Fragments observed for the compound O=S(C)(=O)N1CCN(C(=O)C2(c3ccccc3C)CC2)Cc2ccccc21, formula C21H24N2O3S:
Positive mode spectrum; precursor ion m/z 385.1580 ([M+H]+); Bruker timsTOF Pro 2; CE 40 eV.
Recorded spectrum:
131.0863 1000 "C10H11+"
91.0547 155 "C7H7+"
116.0624 50 "C9H8+"
129.0708 50 "C10H9+"
115.0551 21 "C9H7+"
CCS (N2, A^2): 181.1
